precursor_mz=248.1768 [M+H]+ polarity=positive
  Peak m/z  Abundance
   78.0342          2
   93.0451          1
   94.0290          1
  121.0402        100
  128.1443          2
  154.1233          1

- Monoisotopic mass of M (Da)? 247.1685
- Formula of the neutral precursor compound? C14H21N3O
- Structure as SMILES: CC1CCCC(C)N(C(=O)Nc2cccnc2)C1
- Instrument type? Bruker timsTOF Pro 2
- CE: 40 eV
- Collision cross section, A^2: 163.4
